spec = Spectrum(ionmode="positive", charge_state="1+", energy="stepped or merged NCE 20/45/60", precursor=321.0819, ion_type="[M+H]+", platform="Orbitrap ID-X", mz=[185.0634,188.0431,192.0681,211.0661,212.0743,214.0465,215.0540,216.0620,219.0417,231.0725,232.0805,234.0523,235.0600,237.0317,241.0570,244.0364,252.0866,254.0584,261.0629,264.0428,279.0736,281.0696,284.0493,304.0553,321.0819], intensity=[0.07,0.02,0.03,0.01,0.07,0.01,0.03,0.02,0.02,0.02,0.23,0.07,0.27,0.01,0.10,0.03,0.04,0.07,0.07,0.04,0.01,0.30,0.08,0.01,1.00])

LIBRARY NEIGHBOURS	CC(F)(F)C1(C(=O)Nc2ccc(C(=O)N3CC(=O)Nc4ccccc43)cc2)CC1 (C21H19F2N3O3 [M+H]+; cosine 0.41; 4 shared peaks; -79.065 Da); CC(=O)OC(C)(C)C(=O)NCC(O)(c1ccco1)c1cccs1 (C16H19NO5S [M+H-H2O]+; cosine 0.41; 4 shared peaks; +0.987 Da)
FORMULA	C14H10F6N2
PRECURSOR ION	C14H11F6N2+
CLASS	Biphenyls and derivatives
SMILES	Nc1ccc(-c2ccc(N)cc2C(F)(F)F)c(C(F)(F)F)c1
